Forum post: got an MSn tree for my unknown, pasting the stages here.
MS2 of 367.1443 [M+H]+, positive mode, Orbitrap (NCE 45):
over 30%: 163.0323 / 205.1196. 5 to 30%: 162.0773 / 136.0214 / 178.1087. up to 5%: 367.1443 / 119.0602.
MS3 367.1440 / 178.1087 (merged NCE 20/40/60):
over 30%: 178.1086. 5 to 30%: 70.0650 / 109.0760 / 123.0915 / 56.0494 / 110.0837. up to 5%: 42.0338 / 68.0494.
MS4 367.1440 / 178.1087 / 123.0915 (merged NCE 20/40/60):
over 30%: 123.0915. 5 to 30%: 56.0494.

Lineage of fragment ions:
C17H19N8S+, minus C9H7N3S gives C8H12N5+, minus CHN3 gives C7H11N2+
- What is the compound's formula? C17H18N8S
- Identity: 1-{[3-(THIOPHEN-2-YL)-1H-PYRAZOL-4-YL]METHYL}-4-{[1,2,4]TRIAZOLO[4,3-B]PYRIDAZIN-7-YL}PIPERAZINE
- Structure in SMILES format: c1(-c2[nH]ncc2CN2CCN(c3cnn4cnnc4c3)CC2)cccs1
